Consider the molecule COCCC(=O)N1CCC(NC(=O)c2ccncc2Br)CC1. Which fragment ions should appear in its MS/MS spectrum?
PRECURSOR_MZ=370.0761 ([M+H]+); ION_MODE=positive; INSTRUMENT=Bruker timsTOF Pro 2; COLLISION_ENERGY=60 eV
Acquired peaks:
|Mass|Rel. Int.|Annotation|
|:---|:---|:---|
|67.0548|2|C5H7+|
|76.0194|2|C5H2N+|
|82.0657|13|C5H8N+|
|84.0815|20|C5H10N+|
|128.9333|17||
|155.9449|60|C5H3BrN+|
|157.9612|7|C5H5BrN+|
|183.9397|100|C6H3BrNO+|
|200.9669|9|C6H6BrN2O+|
